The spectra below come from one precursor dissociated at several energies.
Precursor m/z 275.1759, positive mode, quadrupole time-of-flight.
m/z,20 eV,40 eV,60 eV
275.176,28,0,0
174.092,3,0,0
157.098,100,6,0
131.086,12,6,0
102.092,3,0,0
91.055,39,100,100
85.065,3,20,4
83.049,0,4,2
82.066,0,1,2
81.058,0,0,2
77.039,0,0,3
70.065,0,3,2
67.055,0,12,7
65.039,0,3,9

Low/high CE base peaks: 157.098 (C7H13N2O2+) / 91.055 (C7H7+).
The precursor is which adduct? [M+H]+. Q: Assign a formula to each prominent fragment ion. 157.098 C7H13N2O2+; 131.086 C10H11+; 91.055 C7H7+; 85.065 C5H9O+; 67.055 C5H7+. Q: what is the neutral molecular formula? C16H22N2O2. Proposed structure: CC1CN(C(=O)NC2CCCOC2)C1c1ccccc1. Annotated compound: 3-methyl-N-(oxan-3-yl)-2-phenylazetidine-1-carboxamide.
